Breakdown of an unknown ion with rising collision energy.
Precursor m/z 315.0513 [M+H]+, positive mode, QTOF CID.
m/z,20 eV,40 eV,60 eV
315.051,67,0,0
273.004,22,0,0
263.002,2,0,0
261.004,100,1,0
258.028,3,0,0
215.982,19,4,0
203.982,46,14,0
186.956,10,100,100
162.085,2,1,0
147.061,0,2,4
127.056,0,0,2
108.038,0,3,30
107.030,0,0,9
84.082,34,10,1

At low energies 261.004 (C9H11BrFN2O+) dominates the spectrum; 186.956 (C7H5BrF+) does so at high energies.
Question: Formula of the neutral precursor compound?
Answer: C13H16BrFN2O
Question: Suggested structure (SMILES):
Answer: C(NCC1CC1)C(=O)NCc1cc(F)cc(Br)c1
